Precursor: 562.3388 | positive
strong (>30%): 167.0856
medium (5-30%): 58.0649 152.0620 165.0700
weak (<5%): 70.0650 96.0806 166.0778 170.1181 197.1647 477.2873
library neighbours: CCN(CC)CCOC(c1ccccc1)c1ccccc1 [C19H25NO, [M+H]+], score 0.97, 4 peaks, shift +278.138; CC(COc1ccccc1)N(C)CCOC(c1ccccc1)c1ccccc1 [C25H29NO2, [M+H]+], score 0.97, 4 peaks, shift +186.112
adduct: [M+H]+
candidate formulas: C32H43N5O4 (0.0 ppm), C21H46ClF2N9O4 (-2.5 ppm), C30H40FN9O (-4.4 ppm); 91 CHNOPSFCl formulas within 5 ppm
formula: C32H43N5O4
class: Organic acids and derivatives > Carboxylic acids and derivatives > Amino acids, peptides, and analogues
groups: amide, lactam, secondary amine, benzene ring, pyrrolidine
smiles: c1(C(NC(=O)C2CCC3CCN(C(=O)CC(C)C)CC(NC(=O)C(C)NC)C(=O)N32)c2ccccc2)ccccc1
instrument: Orbitrap ID-X
collision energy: merged NCE 20/30/60
